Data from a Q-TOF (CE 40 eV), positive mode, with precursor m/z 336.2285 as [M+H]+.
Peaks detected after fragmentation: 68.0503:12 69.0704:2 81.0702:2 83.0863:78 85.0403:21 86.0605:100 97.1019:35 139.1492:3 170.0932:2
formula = C18H29N3O3
smiles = CCCCC1CCC(C(=O)N2CC(O)CC2c2nnc(C)o2)CC1
name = (3R,5R)-1-(4-butylcyclohexanecarbonyl)-5-(5-methyl-1,3,4-oxadiazol-2-yl)pyrrolidin-3-ol
